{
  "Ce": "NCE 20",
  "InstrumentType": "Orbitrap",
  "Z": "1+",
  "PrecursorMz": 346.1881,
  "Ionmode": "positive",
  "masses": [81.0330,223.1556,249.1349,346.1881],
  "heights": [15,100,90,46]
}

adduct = [M+H]+
formula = C17H23N5O3
fragments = 249.1349 C12H17N4O2+, 223.1556 C11H19N4O+, 81.0330 C5H5O+
smiles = CCCOc1nccnc1N1CCC(NC(=O)NCc2ccco2)C1
name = 1-[(FURAN-2-YL)METHYL]-3-[1-(3-PROPOXYPYRAZIN-2-YL)PYRROLIDIN-3-YL]UREA
